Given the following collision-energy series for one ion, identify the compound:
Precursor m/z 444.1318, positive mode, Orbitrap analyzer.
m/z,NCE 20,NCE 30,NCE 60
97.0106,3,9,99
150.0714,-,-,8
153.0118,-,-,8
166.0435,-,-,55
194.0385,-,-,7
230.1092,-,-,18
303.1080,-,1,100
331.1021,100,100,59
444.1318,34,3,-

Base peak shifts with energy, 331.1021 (C16H16FN4OS+) first, then 303.1080 (C15H16FN4S+) at the top of the ramp.
{"adduct": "[M+H]+", "fragments": "331.1021 C16H16FN4OS+; 303.1080 C15H16FN4S+; 166.0435 C7H8N3S+; 97.0106 C5H5S+", "formula": "C21H22FN5OS2", "smiles": "O=C(CSc1cc(N2CCN(c3ccccc3F)CC2)ncn1)NCc1cccs1"}
